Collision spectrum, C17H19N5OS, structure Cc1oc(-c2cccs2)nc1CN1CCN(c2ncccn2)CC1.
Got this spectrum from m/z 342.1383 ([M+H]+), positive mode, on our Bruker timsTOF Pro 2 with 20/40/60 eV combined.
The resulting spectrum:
strong (>30%): 110.0062 178.0324 [C9H8NOS+]
medium (5-30%): 122.0715 [C6H8N3+] 165.1139 [C8H13N4+] 180.0302 342.1388 [C17H20N5OS+]
Ion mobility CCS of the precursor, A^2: 185.8
